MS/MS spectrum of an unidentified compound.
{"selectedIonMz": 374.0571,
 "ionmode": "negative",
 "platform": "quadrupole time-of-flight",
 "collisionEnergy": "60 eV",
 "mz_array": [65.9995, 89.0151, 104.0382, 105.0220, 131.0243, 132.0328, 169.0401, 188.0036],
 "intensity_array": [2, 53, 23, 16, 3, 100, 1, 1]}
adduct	[M-H]-
precursor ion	C18H11F3N3OS-
formula	C18H12F3N3OS
rdbe	13
groups	nitrile, benzene ring, pyridine, thiazole, trifluoromethyl
smiles	Cc1ccn(Cc2csc(-c3ccc(C(F)(F)F)cc3)n2)c(=O)c1C#N
